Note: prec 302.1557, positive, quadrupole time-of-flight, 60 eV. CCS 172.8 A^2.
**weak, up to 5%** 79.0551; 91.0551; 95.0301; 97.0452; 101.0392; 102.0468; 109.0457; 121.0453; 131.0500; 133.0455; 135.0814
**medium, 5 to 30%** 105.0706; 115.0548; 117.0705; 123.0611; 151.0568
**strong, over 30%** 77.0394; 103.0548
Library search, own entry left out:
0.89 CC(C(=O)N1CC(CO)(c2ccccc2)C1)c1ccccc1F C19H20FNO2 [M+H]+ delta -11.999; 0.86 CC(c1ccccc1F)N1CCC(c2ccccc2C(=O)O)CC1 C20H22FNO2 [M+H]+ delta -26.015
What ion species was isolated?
[M+H]+
Formula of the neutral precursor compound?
C18H20FNO2
Peak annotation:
151.0568 C9H8FO+; 123.0611 C8H8F+; 102.0468 C8H6+
Give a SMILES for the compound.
c1cc(CO)cc(C(C)NC2CCOc3c(F)cccc32)c1
What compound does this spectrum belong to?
[3-(1-{[(4R)-8-fluoro-3,4-dihydro-2H-1-benzopyran-4-yl]amino}ethyl)phenyl]methanol
